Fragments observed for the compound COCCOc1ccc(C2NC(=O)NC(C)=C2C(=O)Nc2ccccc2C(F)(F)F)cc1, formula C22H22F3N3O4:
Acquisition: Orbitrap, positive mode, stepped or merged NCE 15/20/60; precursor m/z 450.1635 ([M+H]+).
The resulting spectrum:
s (> 30 %): 137.0343 [C6H5N2O2+] 298.0797 [C13H11F3N3O2+] | m (5–30 %): 94.0285 [C5H4NO+] 96.0078 142.0461 [C7H6F2N+] 230.0724 238.0611 [C13H8N3O2+] 246.1124 [C14H16NO3+] 258.0673 [C13H9FN3O2+] | w (≤ 5 %): 59.0490 [C3H7O+] 84.0442 [C4H6NO+] 147.0438 [C9H7O2+] 210.0661 [C12H8N3O+] 211.0501 [C12H7N2O2+] 216.0568 278.0735 [C13H10F2N3O2+]
